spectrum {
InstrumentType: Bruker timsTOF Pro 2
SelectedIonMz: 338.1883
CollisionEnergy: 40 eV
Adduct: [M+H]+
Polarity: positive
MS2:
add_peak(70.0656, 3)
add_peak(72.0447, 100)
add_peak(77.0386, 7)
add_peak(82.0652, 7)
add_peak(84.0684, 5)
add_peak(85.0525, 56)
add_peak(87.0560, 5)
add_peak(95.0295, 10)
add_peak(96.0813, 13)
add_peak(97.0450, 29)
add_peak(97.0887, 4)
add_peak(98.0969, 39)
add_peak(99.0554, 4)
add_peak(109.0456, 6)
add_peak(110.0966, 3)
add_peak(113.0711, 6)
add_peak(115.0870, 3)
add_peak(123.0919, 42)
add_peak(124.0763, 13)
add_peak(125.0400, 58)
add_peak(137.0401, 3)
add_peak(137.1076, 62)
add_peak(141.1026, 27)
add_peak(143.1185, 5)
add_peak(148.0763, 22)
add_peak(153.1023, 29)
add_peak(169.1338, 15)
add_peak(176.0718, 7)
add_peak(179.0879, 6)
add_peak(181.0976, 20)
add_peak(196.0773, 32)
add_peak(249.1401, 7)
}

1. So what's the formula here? C17H24FN3O3
2. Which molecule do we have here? 4-[2-(2-fluorophenoxy)acetyl]-N,N,3,3-tetramethylpiperazine-1-carboxamide
3. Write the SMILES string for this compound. CN(C)C(=O)N1CCN(C(=O)COc2ccccc2F)C(C)(C)C1
